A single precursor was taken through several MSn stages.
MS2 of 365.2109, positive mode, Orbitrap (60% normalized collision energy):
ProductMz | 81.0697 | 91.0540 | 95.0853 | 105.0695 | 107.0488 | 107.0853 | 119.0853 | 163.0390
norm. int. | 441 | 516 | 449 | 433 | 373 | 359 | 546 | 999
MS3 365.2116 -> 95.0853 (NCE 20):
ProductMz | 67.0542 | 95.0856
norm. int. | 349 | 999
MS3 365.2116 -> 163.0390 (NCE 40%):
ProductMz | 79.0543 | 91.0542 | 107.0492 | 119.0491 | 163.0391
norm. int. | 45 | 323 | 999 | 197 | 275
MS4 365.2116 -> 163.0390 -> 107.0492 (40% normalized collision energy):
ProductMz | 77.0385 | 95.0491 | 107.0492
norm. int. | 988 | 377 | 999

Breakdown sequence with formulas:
C24H29O3+ -(C17H18O3)-> C7H11+
C24H29O3+ -(C15H22)-> C9H7O3+ -(C2O2)-> C7H7O+
Q: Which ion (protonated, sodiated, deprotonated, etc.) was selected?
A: [M+H-H2O]+
Q: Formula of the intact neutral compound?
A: C24H30O4
Q: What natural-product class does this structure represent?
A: Shikimates and Phenylpropanoids > Coumarins
Q: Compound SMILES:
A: C=C1CCC2C(C)(C)C(O)CCC2(C)C1COc1ccc2ccc(=O)oc2c1
Q: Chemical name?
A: Gummosin
Q: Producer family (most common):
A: Apiaceae
